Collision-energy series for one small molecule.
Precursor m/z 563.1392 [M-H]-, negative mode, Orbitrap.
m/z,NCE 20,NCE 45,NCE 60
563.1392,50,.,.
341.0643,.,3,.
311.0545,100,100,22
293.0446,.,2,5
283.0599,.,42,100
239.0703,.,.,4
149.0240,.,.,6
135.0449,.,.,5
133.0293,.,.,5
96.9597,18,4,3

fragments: 283.0599 C16H11O5-
formula: C26H28O14
smiles: C1(O)C(OC2C(O)C(CO)OC(c3c(O)cc(O)c4c(=O)c(-c5ccc(O)cc5)coc34)C2O)OCC(O)C1O
